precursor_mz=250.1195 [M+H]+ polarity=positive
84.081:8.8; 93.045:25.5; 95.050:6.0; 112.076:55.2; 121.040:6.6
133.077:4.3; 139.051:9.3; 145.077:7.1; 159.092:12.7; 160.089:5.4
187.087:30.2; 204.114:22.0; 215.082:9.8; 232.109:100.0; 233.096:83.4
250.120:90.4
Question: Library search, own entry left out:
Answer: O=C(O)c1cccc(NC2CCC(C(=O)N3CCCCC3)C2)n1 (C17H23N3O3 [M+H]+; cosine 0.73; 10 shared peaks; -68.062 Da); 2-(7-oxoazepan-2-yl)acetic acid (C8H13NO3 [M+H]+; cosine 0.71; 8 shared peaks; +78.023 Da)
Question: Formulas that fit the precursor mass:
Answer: C12H15N3O3 (+3.5 ppm), C7H16ClN7O (+7.0 ppm), C9H19N3O3S (-10.0 ppm); 10 CHNOPSFCl formulas within 10 ppm
Question: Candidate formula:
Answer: C12H15N3O3
Question: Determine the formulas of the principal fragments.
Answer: 233.096 C12H13N2O3+; 232.109 C12H14N3O2+; 215.082 C12H11N2O2+; 204.114 C11H14N3O+; 187.087 C11H11N2O+; 159.092 C10H11N2+; 112.076 C6H10NO+; 93.045 C5H5N2+
Question: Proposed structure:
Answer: CC1NC(=O)CCC1Nc1cccc(C(=O)O)n1
Question: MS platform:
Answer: Bruker timsTOF Pro 2
Question: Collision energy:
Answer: 20/40/60 eV combined
